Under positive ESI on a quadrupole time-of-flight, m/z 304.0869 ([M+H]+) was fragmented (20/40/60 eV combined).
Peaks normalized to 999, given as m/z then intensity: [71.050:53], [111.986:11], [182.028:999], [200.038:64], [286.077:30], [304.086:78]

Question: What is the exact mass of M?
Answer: 303.0790
Question: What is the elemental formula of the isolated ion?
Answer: C13H14N5O2S+
Question: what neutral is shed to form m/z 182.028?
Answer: C5H6N4
Question: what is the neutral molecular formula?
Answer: C13H13N5O2S
Question: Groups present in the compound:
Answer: amide; nitrile; pyrazole; thiazole
Question: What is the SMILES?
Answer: Cn1cc(C#N)c(NC(=O)c2csc(C3CCCO3)n2)n1
